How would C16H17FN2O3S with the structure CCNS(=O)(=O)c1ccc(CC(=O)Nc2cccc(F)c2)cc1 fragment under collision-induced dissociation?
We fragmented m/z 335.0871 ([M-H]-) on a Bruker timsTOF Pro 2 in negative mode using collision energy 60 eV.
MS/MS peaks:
strong (>30%): 154.010 90.048
medium (5-30%): 106.042
weak (<5%): 132.021 116.026 110.041 107.004 91.981 88.994 63.963
